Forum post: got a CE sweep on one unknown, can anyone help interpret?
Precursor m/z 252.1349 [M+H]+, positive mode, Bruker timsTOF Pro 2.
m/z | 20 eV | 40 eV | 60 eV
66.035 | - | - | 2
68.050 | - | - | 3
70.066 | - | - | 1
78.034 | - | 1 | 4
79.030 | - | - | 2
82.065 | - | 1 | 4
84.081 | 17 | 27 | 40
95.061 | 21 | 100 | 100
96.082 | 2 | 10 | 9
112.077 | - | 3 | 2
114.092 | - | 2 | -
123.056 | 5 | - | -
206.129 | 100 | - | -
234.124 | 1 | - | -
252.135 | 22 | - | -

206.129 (C11H16N3O+) dominates at low energy and 95.061 (C5H7N2+) at high energy.
Neutral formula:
C12H17N3O3
Proposed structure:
c1cc(C)n(CC(=O)N2CCCC2(C)C(=O)O)n1
Record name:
2-methyl-1-[2-(5-methyl-1H-pyrazol-1-yl)acetyl]pyrrolidine-2-carboxylic acid
